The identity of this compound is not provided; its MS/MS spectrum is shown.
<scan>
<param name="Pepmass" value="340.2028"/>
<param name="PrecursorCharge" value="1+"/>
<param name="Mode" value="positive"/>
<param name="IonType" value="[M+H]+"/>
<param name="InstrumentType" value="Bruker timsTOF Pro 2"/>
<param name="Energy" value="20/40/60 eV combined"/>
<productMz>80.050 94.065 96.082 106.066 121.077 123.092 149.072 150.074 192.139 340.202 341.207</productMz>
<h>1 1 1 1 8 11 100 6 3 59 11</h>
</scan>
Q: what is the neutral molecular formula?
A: C20H25N3O2
Q: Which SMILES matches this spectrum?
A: Cc1ccc(NC(=O)NCC2CCCOC2c2ccccc2)c(C)n1
